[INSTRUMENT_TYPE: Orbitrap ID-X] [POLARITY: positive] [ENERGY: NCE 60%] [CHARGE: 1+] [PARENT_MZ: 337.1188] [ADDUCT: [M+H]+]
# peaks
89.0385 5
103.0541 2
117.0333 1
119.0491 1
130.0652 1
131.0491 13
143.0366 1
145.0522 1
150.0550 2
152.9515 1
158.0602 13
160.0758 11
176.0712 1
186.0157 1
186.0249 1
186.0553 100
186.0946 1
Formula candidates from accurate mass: C19H22ClFS (+0.1 ppm), C19H16N2O4 (+1.5 ppm), C22H15F3 (-3.2 ppm), C17H21O5P (-3.4 ppm), C11H20F4N2O3S (-4.6 ppm); 37 CHNOPSFCl formulas within 5 ppm. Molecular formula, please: C19H16N2O4. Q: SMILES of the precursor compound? Cn1cc(C(=O)Nc2ccc3c(c2)OCCO3)c2ccccc2c1=O. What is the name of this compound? CeMMEC1.
